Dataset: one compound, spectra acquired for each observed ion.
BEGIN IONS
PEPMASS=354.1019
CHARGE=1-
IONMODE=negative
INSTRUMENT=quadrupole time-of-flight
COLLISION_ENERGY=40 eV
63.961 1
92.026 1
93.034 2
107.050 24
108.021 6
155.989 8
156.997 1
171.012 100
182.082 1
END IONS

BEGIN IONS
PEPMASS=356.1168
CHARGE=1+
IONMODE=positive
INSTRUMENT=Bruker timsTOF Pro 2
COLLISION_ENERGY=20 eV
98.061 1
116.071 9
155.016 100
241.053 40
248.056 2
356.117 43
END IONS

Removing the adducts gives 355.1092 from 354.1019 as [M-H]-, 355.1095 from 356.1168 as [M+H]+.
1. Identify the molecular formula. C16H21NO6S
2. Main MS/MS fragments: from the [M-H]- precursor, 171.012 C7H7O3S-, 108.021 C6H4O2-, 107.050 C7H7O-
3. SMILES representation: COc1ccc(S(=O)(=O)CC(C)C(=O)N2CCC(C(=O)O)C2)cc1
